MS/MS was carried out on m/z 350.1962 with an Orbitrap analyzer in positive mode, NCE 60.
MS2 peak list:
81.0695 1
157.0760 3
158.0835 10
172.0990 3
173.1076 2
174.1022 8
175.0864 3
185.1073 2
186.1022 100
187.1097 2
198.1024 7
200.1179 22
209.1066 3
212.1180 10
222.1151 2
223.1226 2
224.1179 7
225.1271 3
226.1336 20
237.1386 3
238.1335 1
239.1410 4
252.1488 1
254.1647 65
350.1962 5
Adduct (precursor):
[M+H]+
Suggest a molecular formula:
C20H23N5O
Inferred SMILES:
c1c(C)nc2nc(N3CCC(COc4cnccn4)CC3)ccc2c1C
